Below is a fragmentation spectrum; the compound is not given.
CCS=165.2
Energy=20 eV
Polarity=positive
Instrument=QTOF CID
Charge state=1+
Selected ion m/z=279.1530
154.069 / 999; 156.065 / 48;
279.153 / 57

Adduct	[M+H]+
Formula	C15H22N2OS
Rdbe	6
Smiles	Cc1nc(C(C)(C)NC(=O)CC2C=CCC2)sc1C
